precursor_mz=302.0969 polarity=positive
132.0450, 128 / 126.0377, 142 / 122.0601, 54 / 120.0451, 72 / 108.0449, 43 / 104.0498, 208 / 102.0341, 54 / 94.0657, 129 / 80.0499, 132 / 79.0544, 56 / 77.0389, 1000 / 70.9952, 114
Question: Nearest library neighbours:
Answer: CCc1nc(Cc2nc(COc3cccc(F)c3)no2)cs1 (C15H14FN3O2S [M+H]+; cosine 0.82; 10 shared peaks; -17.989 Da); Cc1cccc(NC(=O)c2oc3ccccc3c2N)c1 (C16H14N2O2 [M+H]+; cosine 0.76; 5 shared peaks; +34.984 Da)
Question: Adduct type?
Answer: [M+H]+
Question: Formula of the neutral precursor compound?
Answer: C15H15N3O2S
Question: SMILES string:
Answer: CCc1nc(Cc2nc(COc3ccccc3)no2)cs1
Question: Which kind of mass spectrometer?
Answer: Bruker timsTOF Pro 2
Question: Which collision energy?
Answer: 60 eV
Question: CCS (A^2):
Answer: 165.9
